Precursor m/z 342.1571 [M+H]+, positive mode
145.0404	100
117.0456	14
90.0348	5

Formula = C17H19N5O3
Fragments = 145.0404 C8H5N2O+; 117.0456 C7H5N2+
Smiles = CC(C)c1nnc(C2CN(C(=O)c3cccc4cn[nH]c34)CCO2)o1
Name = 7-{2-[5-(propan-2-yl)-1,3,4-oxadiazol-2-yl]morpholine-4-carbonyl}-1H-indazole
Instrument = Bruker timsTOF Pro 2
Collision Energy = 40 eV
Ccs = 180.1
